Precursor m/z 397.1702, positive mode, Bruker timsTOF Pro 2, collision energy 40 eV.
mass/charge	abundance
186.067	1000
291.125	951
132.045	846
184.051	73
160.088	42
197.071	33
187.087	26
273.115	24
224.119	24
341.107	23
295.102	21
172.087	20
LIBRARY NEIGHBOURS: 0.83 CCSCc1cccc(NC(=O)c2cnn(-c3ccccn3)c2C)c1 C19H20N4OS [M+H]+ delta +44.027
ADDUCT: [M+H]+
NEUTRAL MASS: 396.1620
CANDIDATE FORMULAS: C16H27F3N4S2 (0.0 ppm), C21H24N4O2S (+2.3 ppm), C22H25N2O3P (+6.7 ppm), C26H24N2S (-7.8 ppm), C17H25F4N2O2P (+10.0 ppm); 120 CHNOPSFCl formulas within 10 ppm
FORMULA: C21H24N4O2S
FRAGMENTS: 291.125 C17H15N4O+, 186.067 C10H8N3O+, 184.051 C10H6N3O+, 160.088 C9H10N3+, 132.045 C8H6NO+
GROUPS: amide; benzene ring; pyridine; pyrazole
SMILES: Cc1c(C(=O)Nc2cccc(CS(=O)C(C)(C)C)c2)cnn1-c1ccccn1
